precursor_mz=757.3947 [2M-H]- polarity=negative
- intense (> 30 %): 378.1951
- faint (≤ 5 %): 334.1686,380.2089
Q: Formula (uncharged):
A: C21H25N5O2
Q: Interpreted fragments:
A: 378.1951 C21H24N5O2-; 334.1686 C19H20N5O-
Q: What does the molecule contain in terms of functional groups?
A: amide; tertiary amine; nitrile; benzene ring; piperazine; pyrazole
Q: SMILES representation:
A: N#Cc1ccc(CN2CCN(C(=O)c3n[nH]c4c3CC(C)OC4C)CC2)cc1
Q: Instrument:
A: Bruker timsTOF Pro 2
Q: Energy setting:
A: 40 eV
Q: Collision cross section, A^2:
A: 285.4
